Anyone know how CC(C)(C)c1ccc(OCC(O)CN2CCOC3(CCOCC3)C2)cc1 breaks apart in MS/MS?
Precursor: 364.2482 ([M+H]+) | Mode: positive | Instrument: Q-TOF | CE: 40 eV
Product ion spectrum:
364.2489 100 C21H34NO4+
268.1909 18 C15H26NO3+
250.1808 18 C15H24NO2+
189.1282 19 C13H17O+
172.1341 14 C9H18NO2+
170.1185 18 C9H16NO2+
133.0654 9 C9H9O+
97.0654 46 C6H9O+
CCS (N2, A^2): 194.9
